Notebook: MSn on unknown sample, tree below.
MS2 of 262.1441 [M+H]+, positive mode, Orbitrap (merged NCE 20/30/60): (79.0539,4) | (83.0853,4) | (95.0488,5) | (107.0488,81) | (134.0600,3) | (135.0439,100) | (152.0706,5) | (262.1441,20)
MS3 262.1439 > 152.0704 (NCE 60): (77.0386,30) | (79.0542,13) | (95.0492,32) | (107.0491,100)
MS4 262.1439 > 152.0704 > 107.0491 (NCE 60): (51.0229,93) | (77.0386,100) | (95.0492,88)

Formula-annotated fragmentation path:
C15H20NO3+ -(C7H10O)-> C8H10NO2+ -(CH3NO)-> C7H7O+
{"formula": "C15H19NO3", "smiles": "O=C(CCC1CCC1)NCc1ccc(C(=O)O)cc1"}
